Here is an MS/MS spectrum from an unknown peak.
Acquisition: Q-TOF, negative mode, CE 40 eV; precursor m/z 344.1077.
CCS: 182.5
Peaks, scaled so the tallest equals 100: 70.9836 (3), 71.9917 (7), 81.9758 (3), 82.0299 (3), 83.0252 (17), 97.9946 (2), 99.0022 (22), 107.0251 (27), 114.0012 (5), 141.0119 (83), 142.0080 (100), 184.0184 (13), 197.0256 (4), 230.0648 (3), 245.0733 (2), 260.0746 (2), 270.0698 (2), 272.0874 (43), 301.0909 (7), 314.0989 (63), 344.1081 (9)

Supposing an [M-H]- ion, M works out to 344.1077 + 1.0073 = 345.1150 Da.
Considering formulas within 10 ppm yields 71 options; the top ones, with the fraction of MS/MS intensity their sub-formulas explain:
C17H19N3O3S +0.8 ppm, 99%
C11H20N7O2PS +3.8 ppm, 100%
C12H19F4N3O2S +4.5 ppm, 100%
C17H19N3O3S and C11H20N7O2PS tie on the fragments. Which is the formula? C17H19N3O3S (+0.8 ppm, RDBE 10).
So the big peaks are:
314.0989 C16H16N3O2S-, loss of formaldehyde (CH2O)
272.0874 C14H14N3OS-, loss of C3H4O2
184.0184 C6H6N3O2S-, loss of C11H12O
142.0080 C4H4N3OS-, loss of C13H14O2
141.0119 C5H5N2OS-, loss of C12H13NO2
114.0012 C4H4NOS-, loss of C13H14N2O2
99.0022 C3H3N2S-, loss of C14H15NO3
Final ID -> CC(=O)Nc1nc(C(=O)N2CCC(CO)(c3ccccc3)C2)cs1 | C17H19N3O3S
